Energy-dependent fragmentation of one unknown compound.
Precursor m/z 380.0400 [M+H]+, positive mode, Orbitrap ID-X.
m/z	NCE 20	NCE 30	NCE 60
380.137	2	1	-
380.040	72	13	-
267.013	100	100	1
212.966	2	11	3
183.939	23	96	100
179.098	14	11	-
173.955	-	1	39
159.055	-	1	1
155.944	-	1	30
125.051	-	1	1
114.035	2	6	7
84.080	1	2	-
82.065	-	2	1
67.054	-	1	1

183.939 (C6H3BrNO+) becomes the base peak at high energy, while 267.013 (C11H12BrN2O+) holds that role at low energy.
1. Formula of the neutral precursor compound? C16H15BrFN3O2
2. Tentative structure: O=C(c1cncc(Br)c1)N1CCC(COc2ccc(F)cn2)C1
